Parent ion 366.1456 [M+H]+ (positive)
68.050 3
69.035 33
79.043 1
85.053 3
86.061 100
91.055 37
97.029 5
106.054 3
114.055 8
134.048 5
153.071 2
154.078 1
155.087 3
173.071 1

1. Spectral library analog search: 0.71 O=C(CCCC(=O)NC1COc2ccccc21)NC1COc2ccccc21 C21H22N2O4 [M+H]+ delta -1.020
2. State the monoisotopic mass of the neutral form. 365.1376
3. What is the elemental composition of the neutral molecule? C20H19N3O4
4. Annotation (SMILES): NC(=O)C1CCC(c2nc(-c3ccc(OCc4ccccc4)cc3)no2)O1
5. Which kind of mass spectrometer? Bruker timsTOF Pro 2
6. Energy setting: 60 eV
7. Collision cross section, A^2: 193.9
